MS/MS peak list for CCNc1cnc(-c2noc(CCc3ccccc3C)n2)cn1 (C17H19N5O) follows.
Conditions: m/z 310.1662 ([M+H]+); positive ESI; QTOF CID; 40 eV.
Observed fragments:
MAJOR [above 30% of base peak]	105.0703	119.0858	121.0513	137.0461	149.0826	177.0650	205.0961	282.1354
MODERATE [5-30%]	91.0548	95.0609	117.0704	136.0620	164.0935	165.0791	176.0572	310.1675
